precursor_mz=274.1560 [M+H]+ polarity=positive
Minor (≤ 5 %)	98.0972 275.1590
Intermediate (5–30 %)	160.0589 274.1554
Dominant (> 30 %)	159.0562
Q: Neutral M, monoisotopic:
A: 273.1477
Q: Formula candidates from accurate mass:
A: C15H19N3O2 (+3.6 ppm), C12H23N3O2S (-8.7 ppm), C10H17F2N7 (-9.6 ppm); 14 CHNOPSFCl formulas within 10 ppm
Q: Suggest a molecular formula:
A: C15H19N3O2
Q: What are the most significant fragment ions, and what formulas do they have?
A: 159.0562 C9H7N2O+, 98.0972 C6H12N+
Q: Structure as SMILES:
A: Cc1cc(C(=O)N2CCC(CO)CC2)c2n[nH]cc2c1
Q: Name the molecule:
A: [1-(5-methyl-2H-indazole-7-carbonyl)piperidin-4-yl]methanol
Q: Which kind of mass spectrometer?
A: Bruker timsTOF Pro 2
Q: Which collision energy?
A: 20 eV
Q: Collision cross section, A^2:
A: 164.3
